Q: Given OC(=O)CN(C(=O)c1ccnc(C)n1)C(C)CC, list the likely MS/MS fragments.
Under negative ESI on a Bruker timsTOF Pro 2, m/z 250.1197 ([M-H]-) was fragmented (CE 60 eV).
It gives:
strong (>30%): 93.0446 107.0608
medium (5-30%): 122.0709
